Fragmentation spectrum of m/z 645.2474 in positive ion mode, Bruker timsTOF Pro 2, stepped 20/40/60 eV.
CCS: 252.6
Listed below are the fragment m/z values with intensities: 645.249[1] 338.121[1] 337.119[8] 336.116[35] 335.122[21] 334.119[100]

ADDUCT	[2M+Na]+
NEUTRAL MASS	311.1288
FORMULA	C16H22ClNO3
PRECURSOR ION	C32H44Cl2N2NaO6+
